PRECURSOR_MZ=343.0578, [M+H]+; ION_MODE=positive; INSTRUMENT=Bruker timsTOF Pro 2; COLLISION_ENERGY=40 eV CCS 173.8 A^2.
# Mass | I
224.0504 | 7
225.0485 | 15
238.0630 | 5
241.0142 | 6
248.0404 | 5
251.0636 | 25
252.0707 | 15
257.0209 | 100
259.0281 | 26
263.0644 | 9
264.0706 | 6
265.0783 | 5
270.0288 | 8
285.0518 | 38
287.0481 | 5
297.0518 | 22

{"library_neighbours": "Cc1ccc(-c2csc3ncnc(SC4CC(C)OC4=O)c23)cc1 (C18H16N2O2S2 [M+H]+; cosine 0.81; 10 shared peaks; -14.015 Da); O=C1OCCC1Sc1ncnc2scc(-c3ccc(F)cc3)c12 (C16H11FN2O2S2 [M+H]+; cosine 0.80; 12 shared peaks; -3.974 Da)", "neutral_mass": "342.0497", "candidate_formulas": "C11H11ClF4N4O2 (-0.4 ppm), C7H17Cl2FN4O6 (-1.2 ppm), C17H14N2O2S2 (+2.5 ppm), C9H18F3O6PS (-2.5 ppm), C11H19O8PS (-9.7 ppm); 130 CHNOPSFCl formulas within 10 ppm", "formula": "C17H14N2O2S2", "smiles": "C1(=O)OCCC1Sc1ncnc2scc(-c3ccc(C)cc3)c12"}
